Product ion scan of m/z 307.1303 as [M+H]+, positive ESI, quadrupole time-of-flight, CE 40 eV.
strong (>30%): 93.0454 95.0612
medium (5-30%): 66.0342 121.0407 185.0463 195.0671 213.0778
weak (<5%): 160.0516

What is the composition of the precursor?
C16H15N6O+
Seeing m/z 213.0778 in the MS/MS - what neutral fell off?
C5H6N2
So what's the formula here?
C16H14N6O
Which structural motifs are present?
amide, nitrile, benzene ring, imidazole
SMILES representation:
CCn1c(NC(=O)c2cnc(C)cn2)nc2cc(C#N)ccc21
